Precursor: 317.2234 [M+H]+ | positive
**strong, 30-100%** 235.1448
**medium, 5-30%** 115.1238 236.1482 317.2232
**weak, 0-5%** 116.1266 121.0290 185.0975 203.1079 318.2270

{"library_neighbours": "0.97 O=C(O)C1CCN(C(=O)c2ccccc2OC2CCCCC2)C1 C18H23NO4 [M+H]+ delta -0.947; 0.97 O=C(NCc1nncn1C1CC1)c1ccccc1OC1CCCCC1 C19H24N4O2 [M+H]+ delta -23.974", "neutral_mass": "316.2151", "formula": "C19H28N2O2", "fragments": "235.1448 C13H19N2O2+; 203.1079 C13H15O2+; 121.0290 C7H5O2+; 115.1238 C6H15N2+", "smiles": "CNCC1CCN(C(=O)c2ccccc2OC2CCCCC2)C1", "name": "({1-[2-(cyclohexyloxy)benzoyl]pyrrolidin-3-yl}methyl)(methyl)amine", "instrument": "Bruker timsTOF Pro 2", "collision_energy": "20 eV", "ccs": "175.5"}
